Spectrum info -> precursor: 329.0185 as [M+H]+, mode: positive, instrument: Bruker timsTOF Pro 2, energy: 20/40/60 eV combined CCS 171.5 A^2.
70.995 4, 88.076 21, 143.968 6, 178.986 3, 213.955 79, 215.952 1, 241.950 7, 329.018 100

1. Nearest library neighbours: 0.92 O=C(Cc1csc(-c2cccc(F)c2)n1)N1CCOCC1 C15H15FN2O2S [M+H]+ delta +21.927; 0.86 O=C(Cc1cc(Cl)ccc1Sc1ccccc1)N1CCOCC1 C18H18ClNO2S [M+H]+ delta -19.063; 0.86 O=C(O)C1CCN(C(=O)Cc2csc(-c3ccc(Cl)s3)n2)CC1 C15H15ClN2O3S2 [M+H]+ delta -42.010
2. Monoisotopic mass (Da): 328.0107
3. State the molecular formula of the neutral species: C13H13ClN2O2S2
4. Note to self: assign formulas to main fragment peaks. 241.950 C9H5ClNOS2+; 213.955 C8H5ClNS2+; 88.076 C4H10NO+
5. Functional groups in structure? amide; morpholine; thiophene; thiazole; aryl chloride
6. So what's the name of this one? 2-[2-(5-chlorothiophen-2-yl)-1,3-thiazol-4-yl]-1-(morpholin-4-yl)ethan-1-one
7. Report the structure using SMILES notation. O=C(Cc1csc(-c2ccc(Cl)s2)n1)N1CCOCC1
